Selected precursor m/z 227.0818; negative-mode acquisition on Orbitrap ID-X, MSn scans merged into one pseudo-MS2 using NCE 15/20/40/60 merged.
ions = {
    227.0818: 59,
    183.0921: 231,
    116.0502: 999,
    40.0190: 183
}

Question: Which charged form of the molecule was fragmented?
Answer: [M-H]-
Question: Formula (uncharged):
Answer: C13H12N2O2
Question: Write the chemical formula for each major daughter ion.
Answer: 183.0921 C12H11N2-
Question: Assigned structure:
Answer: O=C(O)c1ccccc1-n1ccc(C2CC2)n1
